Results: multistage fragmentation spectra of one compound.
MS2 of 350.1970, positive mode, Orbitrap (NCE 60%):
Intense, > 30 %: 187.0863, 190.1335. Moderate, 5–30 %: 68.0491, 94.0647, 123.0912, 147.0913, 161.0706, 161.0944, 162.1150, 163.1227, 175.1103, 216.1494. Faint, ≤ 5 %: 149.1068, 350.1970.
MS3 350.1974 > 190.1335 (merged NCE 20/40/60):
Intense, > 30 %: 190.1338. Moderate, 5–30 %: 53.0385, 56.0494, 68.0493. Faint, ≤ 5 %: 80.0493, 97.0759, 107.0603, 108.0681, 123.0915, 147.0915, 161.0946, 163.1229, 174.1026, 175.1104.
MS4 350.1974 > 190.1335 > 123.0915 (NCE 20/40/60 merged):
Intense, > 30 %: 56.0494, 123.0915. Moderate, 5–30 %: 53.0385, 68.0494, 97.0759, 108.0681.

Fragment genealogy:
C20H24N5O+ -(C9H8N2O)-> C11H16N3+
Adduct	[M+H]+
Formula	C20H23N5O
Smiles	CCc1cc(N2CCN(c3nc4ccccc4o3)CC2)nc(C2CC2)n1
